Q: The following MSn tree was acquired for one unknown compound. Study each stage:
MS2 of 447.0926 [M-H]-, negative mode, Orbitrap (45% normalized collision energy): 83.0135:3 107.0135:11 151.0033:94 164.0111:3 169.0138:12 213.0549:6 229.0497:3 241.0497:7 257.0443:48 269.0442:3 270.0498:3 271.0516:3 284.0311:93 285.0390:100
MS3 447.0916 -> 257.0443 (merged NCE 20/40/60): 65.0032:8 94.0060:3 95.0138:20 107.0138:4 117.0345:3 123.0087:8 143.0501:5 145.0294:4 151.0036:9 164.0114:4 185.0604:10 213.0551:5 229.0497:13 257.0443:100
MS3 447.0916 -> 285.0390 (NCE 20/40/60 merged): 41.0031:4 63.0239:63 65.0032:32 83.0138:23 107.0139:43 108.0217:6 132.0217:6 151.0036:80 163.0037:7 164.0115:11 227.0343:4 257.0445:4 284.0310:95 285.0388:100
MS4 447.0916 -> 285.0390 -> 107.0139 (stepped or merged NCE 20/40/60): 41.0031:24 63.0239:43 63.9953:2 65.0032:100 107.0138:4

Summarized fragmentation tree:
C21H19O11- -(C7H10O6)-> C14H9O5-
C21H19O11- -(C6H10O5)-> C15H9O6- -(C9H6O4)-> C6H3O2-
Question: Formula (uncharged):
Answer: C21H20O11
Question: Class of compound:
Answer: Flavonoid glycosides
Question: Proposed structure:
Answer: O=c1c(O)c(-c2ccc(O)cc2)oc2cc(OC3OC(CO)C(O)C(O)C3O)cc(O)c12
Question: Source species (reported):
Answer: Sedum sarmentosum, Maclura pomifera, Maclura cochinchinensis and 29 more
